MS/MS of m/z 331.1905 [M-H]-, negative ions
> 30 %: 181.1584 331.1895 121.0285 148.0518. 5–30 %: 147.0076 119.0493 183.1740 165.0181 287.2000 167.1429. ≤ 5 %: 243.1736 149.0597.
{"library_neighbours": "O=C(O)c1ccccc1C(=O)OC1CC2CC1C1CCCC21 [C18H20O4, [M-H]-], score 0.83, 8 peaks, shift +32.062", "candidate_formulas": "C15H29ClN4O2 (-0.4 ppm), C10H26F2N6O4 (-1.8 ppm), C20H28O4 (-3.0 ppm), C8H26ClFN10O (+4.3 ppm); 11 CHNOPSFCl formulas within 5 ppm", "formula": "C20H28O4", "smiles": "O=C(OC(C)C1CCC(CCCC)CC1)c1ccccc1C(=O)O", "name": "2-{[1-(4-butylcyclohexyl)ethoxy]carbonyl}benzoic acid", "instrument": "Orbitrap ID-X", "collision_energy": "NCE 20"}
